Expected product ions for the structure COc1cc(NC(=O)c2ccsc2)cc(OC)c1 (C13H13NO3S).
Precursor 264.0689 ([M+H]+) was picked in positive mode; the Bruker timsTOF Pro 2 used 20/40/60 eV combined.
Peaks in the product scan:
82.9952: 17 [C4H3S+]
85.0108: 2 [C4H5S+]
110.9902: 100 [C5H3OS+]
122.0366: 3 [C7H6O2+]
137.0600: 6 [C8H9O2+]
154.0867: 5 [C8H12NO2+]
155.0710: 19
180.0656: 8 [C9H10NO3+]
246.0584: 4 [C13H12NO2S+]
264.0694: 38 [C13H14NO3S+]
CCS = 158.6
